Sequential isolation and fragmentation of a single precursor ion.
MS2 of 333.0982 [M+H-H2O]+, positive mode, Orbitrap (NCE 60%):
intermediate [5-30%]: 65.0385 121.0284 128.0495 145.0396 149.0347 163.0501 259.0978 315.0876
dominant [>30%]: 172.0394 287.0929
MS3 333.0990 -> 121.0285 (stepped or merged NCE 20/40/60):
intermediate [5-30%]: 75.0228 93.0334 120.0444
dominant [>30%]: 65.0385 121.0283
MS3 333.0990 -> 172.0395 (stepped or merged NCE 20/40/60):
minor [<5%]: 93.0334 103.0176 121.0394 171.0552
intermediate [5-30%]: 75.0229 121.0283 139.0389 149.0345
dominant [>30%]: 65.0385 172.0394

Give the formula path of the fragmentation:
C18H13N4O3+ -(C11H8N4O)-> C7H5O2+
Q: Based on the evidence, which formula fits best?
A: C18H14N4O4
Q: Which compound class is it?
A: Benzoic acids and derivatives
Q: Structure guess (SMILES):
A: O=C(O)c1cccc(Nc2nccc(Nc3ccccc3C(=O)O)n2)c1
Q: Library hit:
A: Bisanilinopyrimidine, 3q
